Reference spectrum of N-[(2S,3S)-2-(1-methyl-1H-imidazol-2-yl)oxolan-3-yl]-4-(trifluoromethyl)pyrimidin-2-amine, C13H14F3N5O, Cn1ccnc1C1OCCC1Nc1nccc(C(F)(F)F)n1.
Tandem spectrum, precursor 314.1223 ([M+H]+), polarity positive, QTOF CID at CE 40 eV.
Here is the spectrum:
mass|relative abundance|Annotation
83.061|15|C4H7N2+
95.061|19|C5H7N2+
96.068|8|
109.040|12|C5H5N2O+
109.077|22|
121.077|39|
123.056|37|C6H7N2O+
123.092|81|
133.077|77|
151.087|100|C8H11N2O+
176.044|20|C6H5F3N3+
202.059|12|C8H7F3N3+
204.039|9|C7H5F3N3O+
214.059|52|C9H7F3N3+
232.069|13|C9H9F3N3O+
243.085|10|
280.081|8|C12H9F3N5+
281.088|19|C12H10F3N5+
284.112|33|C12H13F3N5+
296.112|60|C13H13F3N5+
CCS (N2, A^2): 160.0
